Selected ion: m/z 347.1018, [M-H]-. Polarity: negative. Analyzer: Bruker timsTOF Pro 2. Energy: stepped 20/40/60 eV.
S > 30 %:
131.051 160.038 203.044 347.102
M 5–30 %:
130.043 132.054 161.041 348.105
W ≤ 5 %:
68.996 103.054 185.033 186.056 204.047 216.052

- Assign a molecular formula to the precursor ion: C18H14F3N2O2-
- Annotate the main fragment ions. 203.044 C8H6F3N2O-; 160.038 C7H5F3N-; 131.051 C9H7O-
- What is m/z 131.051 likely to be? C9H7O-
- Which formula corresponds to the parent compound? C18H15F3N2O2
- Which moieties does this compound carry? amide; benzene ring; pyridine; furan; trifluoromethyl
- Identify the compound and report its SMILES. Cc1nc(C(F)(F)F)ccc1C(=O)NCCc1cc2ccccc2o1
- Which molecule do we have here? N-[2-(1-benzofuran-2-yl)ethyl]-2-methyl-6-(trifluoromethyl)pyridine-3-carboxamide
